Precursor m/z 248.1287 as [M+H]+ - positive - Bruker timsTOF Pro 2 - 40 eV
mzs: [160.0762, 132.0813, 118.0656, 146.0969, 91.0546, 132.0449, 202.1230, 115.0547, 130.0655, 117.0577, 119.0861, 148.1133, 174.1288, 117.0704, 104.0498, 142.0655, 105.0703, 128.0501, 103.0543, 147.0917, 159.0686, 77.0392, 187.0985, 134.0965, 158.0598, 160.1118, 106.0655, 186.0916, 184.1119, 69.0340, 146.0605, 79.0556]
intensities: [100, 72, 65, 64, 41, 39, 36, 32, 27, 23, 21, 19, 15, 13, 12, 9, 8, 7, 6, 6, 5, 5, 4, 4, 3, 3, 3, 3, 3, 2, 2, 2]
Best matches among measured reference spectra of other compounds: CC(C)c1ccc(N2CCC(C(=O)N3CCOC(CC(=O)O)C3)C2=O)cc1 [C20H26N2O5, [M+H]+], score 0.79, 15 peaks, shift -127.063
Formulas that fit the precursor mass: C14H17NO3 (+2.3 ppm), C9H18ClN5O (+5.8 ppm), C8H18N5O2P (+6.5 ppm); 9 CHNOPSFCl formulas within 10 ppm
Neutral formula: C14H17NO3
Losses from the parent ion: CH2O2 (formic acid (or H2O + CO)) to 202.1230
Do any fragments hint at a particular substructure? 91.0546 = benzyl/tropylium
State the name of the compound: 2-oxo-1-[4-(propan-2-yl)phenyl]pyrrolidine-3-carboxylic acid
Which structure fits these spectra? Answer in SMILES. CC(C)c1ccc(N2CCC(C(=O)O)C2=O)cc1
